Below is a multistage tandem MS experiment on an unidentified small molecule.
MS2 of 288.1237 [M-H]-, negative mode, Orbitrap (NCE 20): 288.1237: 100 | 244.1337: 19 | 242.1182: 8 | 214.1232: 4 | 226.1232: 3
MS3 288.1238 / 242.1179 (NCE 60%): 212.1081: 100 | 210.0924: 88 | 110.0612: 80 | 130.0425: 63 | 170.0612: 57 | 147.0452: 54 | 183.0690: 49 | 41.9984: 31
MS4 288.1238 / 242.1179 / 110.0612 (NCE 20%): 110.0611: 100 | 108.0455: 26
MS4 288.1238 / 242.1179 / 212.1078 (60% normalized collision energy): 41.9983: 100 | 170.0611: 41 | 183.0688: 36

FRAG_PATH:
C16H18NO4-, minus CH2O2 gives C15H16NO2-, minus C9H8O gives C6H8NO-
C16H18NO4-, minus CH2O2 gives C15H16NO2-, minus CH2O gives C14H14NO-
Question: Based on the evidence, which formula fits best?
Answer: C16H19NO4
Question: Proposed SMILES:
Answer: O=C(O)C1CCCCN1C(=O)c1cccc2c1COCC2
